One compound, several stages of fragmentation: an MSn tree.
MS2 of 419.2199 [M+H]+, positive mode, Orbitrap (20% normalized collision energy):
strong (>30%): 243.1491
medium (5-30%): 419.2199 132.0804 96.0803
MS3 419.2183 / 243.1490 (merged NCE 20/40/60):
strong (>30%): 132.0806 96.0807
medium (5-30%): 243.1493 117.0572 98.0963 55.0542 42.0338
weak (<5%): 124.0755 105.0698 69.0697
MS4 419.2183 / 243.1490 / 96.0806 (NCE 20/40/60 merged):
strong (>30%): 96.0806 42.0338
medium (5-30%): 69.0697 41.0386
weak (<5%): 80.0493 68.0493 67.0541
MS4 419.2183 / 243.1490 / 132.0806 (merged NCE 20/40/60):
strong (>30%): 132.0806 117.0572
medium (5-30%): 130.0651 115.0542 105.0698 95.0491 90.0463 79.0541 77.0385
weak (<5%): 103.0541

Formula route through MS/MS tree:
C23H27N6O2+, minus C8H8N4O gives C15H19N2O+, minus C9H9NO gives C6H10N+
C23H27N6O2+, minus C8H8N4O gives C15H19N2O+, minus C6H9NO gives C9H10N+
Question: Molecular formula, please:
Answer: C23H26N6O2
Question: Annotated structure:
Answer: Cn1cc(-c2cnc(OC3CCN(CC(=O)N4CCc5ccccc54)CC3)nc2)cn1
